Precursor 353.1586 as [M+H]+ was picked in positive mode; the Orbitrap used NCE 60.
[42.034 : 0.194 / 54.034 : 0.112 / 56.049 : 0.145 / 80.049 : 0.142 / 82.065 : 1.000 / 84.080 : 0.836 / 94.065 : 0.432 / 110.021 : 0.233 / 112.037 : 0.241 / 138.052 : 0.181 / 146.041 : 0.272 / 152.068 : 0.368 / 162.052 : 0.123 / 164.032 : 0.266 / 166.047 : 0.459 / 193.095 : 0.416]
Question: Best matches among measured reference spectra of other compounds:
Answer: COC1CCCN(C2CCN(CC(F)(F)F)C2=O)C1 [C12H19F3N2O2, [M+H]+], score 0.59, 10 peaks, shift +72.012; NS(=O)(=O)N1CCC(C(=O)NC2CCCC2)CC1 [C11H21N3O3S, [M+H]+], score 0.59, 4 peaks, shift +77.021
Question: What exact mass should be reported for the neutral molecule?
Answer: 352.1511
Question: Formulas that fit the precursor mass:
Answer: C12H25N4O6P (+0.4 ppm), C17H19F3N4O (+0.6 ppm), C14H29ClN4S2 (-2.5 ppm); 30 CHNOPSFCl formulas within 5 ppm
Question: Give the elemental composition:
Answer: C17H19F3N4O
Question: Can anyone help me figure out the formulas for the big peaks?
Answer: 166.047 C6H7F3NO+, 84.080 C5H10N+, 82.065 C5H8N+
Question: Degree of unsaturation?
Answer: 9
Question: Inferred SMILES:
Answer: Cc1nc2ccccc2n1C1CN(C2CCN(CC(F)(F)F)C2=O)C1
